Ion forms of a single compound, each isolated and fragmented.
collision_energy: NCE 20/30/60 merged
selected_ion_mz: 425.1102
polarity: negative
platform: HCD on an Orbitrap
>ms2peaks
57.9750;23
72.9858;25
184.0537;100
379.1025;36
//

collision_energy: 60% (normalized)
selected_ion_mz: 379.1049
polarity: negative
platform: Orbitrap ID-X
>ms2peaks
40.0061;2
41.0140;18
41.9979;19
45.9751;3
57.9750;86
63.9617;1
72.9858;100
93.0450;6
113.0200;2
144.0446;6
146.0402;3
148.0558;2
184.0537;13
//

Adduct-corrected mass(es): 380.1120 from 425.1102 as [M+HCOO]-; 380.1122 from 379.1049 as [M-H]-.
1. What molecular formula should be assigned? C17H18F2N4O2S
2. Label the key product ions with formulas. from the [M-H]- precursor, 41.9979 CNO-, 41.0140 CHN2-
3. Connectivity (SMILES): O=C(Nc1nnc(C2CCOCC2)s1)NC1CC1c1c(F)cccc1F
